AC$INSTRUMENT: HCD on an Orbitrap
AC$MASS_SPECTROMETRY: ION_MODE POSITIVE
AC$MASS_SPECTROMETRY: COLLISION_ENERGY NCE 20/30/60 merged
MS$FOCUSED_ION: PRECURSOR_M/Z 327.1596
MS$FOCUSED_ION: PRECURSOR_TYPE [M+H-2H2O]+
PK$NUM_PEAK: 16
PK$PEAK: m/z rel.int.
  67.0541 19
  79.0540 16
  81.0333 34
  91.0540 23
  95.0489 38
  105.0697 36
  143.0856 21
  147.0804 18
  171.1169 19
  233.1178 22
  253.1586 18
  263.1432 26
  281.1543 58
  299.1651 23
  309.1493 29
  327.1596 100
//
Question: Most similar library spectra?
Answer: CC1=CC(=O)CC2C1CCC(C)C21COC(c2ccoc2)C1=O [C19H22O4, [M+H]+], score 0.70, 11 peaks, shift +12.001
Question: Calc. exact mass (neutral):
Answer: 362.1729
Question: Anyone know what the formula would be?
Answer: C20H26O6
Question: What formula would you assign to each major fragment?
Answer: 281.1543 C19H21O2+; 105.0697 C8H9+; 95.0489 C6H7O+
Question: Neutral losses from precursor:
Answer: CH2O2 (formic acid (or H2O + CO)) to 281.1543
Question: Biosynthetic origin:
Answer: Terpenoids; Diterpenoids; Colensane and Clerodane diterpenoids
Question: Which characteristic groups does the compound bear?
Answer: lactone; alcohol; furan
Question: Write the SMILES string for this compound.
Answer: CC1CC(O)C2(CO)C(CO)=CCCC2C12CC(c1ccoc1)OC2=O
Question: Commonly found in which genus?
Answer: Teucrium
